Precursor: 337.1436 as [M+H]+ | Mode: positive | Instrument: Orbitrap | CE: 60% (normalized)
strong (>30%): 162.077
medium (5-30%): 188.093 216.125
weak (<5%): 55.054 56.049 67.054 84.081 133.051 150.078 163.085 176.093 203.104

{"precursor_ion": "C14H21N6O2S+", "formula": "C14H20N6O2S", "rdbe": "8", "groups": "aniline nitrogen, sulfonamide, piperidine, pyrazole, pyrimidine", "smiles": "Cn1ncc2c(N3CCC(NS(=O)(=O)C4CC4)CC3)ncnc21"}
